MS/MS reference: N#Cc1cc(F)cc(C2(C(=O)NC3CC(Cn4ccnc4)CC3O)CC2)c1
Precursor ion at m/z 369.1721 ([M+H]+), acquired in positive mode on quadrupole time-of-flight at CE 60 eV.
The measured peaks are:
{69.046, 19} C3H5N2+
{77.039, 12}
{79.055, 11}
{97.066, 6} C6H9O+
{107.030, 8}
{115.055, 2}
{133.045, 75} C9H6F+
{134.041, 99} C8H5FN+
{140.050, 43} C10H6N+
{158.040, 43} C10H5FN+
{160.056, 100} C10H7FN+
{162.072, 12} C10H9FN+
